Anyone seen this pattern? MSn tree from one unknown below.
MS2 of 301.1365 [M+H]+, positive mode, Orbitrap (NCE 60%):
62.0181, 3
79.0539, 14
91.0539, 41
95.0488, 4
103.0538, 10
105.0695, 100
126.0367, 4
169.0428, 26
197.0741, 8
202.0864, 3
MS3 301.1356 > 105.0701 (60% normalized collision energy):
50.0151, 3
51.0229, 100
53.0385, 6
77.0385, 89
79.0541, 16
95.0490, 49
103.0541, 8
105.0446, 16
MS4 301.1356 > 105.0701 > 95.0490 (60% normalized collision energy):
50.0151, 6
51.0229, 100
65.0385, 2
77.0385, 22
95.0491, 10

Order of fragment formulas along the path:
C17H21N2OS+ -(C9H12N2OS)-> C8H9+
Question: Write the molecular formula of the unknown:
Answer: C17H20N2OS
Question: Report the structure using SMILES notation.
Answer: CCSc1nc(=O)n(CCc2ccccc2)c2c1CCC2
